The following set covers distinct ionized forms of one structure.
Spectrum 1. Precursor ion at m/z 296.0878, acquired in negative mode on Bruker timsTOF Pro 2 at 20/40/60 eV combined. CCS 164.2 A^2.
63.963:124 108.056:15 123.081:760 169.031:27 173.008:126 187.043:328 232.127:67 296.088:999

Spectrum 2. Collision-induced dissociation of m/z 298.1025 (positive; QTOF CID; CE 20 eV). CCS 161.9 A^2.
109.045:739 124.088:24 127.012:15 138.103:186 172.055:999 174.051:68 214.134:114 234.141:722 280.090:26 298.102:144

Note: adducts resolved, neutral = 297.0951 from 296.0878 as [M-H]-, 297.0952 from 298.1025 as [M+H]+.
FORMULA	C13H16FN3O2S
FRAGMENTS	from the [M-H]- precursor, 187.043 C6H9N3O2S-, 173.008 C7H6FO2S-, 63.963 O2S-
SMILES	n1[nH]c(CC)c(C)c1NS(=O)(=O)Cc1ccc(F)cc1
NAME	N-(5-ethyl-4-methyl-1H-pyrazol-3-yl)-1-(4-fluorophenyl)methanesulfonamide
